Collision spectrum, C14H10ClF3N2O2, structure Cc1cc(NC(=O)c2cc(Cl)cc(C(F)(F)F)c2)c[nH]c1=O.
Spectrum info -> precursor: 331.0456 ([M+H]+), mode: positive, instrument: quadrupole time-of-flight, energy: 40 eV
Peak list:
80.0497 [16] = C5H6N+; 81.0337 [12]; 108.0449 [24] = C6H6NO+; 124.0634 [9] = C6H8N2O+; 126.0553 [11]
159.9895 [10]; 178.9875 [20] = C7H3ClF3+; 205.9983 [13] = C8H4ClF3N+; 206.9826 [85] = C8H3ClF3O+; 293.0289 [100] = C14H8ClF2N2O+
311.0392 [8] = C14H10ClF2N2O2+; 313.0349 [77] = C14H9ClF3N2O+; 331.0454 [55] = C14H11ClF3N2O2+
CCS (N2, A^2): 179.3
